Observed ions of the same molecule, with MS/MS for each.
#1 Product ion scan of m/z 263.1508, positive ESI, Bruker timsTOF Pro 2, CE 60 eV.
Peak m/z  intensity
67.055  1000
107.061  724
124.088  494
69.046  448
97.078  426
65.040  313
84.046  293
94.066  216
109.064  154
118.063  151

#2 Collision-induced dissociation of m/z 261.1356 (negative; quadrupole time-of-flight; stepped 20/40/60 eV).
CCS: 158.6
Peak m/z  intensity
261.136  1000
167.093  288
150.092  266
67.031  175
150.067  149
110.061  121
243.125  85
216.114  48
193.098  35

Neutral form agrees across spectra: 262.1435 from 263.1508 as [M+H]+, 262.1429 from 261.1356 as [M-H]-.
Suggest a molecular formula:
C13H18N4O2
What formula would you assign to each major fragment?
from the [M-H]- precursor, 167.093 C7H11N4O-; 150.092 C9H12NO-; 150.067 C7H8N3O-; 110.061 C6H8NO-; 67.031 C3H3N2-
What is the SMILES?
CC(Cn1cccn1)(NC(=O)C1CC=CC1)C(N)=O
